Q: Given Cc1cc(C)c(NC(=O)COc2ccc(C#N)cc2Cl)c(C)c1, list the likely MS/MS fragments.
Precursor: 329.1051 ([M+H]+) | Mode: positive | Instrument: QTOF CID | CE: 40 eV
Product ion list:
mass/charge Height
-----------------------
119.086     3
120.081     3
133.089     5
133.102     3
134.097     100
148.113     5
161.084     10
162.091     8
